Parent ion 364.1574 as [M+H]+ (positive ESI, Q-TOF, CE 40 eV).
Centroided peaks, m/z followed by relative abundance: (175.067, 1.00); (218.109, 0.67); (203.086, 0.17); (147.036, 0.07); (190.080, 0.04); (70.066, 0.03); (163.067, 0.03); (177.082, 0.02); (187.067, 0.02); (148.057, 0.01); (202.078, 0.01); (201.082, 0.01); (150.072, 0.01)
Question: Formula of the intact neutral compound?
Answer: C20H18FN5O
Question: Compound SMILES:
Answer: c1(N2CCN(Cc3nc4ccccc4c(=O)[nH]3)CC2)cccc(F)c1C#N
